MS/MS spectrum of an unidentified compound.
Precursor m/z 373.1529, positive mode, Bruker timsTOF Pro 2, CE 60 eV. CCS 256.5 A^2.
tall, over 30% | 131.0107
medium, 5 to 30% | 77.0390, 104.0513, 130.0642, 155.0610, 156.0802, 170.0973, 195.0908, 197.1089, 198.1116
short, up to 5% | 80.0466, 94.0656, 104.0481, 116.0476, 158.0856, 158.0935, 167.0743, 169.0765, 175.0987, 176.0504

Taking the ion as [M+Na]+, the neutral mass is 373.1529 - 22.9892 = 350.1637 Da.
Mass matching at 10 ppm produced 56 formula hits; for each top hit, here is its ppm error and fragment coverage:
C14H22N8OS -0.1 ppm, 98%
C18H23FN2O4 -1.4 ppm, 98%
C21H22N2O3 +1.8 ppm, 100%
C16H23ClN6O +4.3 ppm, 98%
Result: C21H22N2O3 (+1.8 ppm, RDBE 12). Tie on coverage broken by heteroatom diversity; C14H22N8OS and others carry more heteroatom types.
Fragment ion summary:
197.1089 C13H13N2+, loss of C8H9NaO3
155.0610 C10H7N2+, loss of C11H15NaO3
131.0107 C6H4NaO2+, loss of C15H18N2O
104.0513 C7H6N+, loss of C14H16NNaO3
77.0390 C6H5+, loss of C15H17N2NaO3; phenyl
Substructures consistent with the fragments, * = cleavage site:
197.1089 *Cc1nn(-c2ccccc2)c2c1CCC2
131.0107 *Oc1ccccc1O*
77.0390 *c1ccccc1
Record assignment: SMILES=c12c(c(COc3ccccc3OCCO)nn1-c1ccccc1)CCC2; formula=C21H22N2O3
